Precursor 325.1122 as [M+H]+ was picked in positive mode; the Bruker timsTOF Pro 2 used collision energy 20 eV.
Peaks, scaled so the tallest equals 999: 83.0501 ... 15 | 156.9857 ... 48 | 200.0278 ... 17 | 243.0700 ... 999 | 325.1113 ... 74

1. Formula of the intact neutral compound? C16H18ClFN2O2
2. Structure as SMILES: O=C(c1ccc(Cl)cc1F)N1CCN(C(=O)C2CCC2)CC1
